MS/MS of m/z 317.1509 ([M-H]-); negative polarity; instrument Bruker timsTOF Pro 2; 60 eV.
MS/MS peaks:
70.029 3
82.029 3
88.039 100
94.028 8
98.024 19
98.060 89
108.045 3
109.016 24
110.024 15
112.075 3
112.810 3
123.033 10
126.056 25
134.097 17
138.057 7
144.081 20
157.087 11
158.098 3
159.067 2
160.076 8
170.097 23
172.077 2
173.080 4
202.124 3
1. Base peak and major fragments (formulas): 170.097 C12H12N-; 126.056 C6H8NO2-; 109.016 C5H3NO2-; 98.060 C5H8NO-; 88.039 C3H6NO2-
2. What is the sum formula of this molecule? C17H22N2O4
3. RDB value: 8
4. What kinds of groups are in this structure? carboxylic acid, amide, lactam, benzene ring
5. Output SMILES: Cc1cc(C)c(N2CC(C(=O)NC(C)C(=O)O)CC2=O)c(C)c1
